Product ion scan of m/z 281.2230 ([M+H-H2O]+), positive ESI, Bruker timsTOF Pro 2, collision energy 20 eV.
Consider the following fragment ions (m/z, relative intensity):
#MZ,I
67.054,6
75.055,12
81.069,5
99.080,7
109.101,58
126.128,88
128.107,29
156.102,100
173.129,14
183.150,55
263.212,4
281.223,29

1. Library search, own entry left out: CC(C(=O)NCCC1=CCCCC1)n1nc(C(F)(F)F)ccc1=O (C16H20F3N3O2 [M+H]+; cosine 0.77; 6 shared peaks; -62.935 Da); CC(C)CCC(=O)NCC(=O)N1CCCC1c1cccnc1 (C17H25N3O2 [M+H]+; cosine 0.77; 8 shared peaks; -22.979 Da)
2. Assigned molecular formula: C16H30N2O3
3. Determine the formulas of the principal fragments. 183.150 C10H19N2O+, 156.102 C8H14NO2+, 128.107 C7H14NO+, 126.128 C8H16N+, 109.101 C8H13+
4. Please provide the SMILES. CC(C)CCC(=O)NCC(=O)NCC1(O)CCCCCC1
